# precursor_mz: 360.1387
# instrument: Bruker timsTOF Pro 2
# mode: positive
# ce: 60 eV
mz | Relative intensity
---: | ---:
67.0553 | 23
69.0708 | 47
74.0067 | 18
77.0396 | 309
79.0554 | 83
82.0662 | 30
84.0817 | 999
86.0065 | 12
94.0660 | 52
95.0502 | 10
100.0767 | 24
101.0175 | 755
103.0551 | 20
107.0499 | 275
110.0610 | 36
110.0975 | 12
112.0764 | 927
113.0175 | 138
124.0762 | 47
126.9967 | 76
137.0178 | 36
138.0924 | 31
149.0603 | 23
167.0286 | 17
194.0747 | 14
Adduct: [M+H]+
Formula: C18H21N3O3S
Smiles: O=C(Nc1nccs1)C1CCCN(C(=O)CCOc2ccccc2)C1
